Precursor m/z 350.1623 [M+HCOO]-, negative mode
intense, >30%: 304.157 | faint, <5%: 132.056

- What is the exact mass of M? 305.1640
- Elemental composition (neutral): C18H19N5
- Elemental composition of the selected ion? C19H20N5O2-
- Main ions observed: 304.157 C18H18N5-
- Degrees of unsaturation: 12
- What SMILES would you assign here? CC(C)c1ccc(C2N=C(N)Nc3nc4ccccc4n32)cc1
- Instrument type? Orbitrap ID-X
- Energy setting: 15% (normalized)
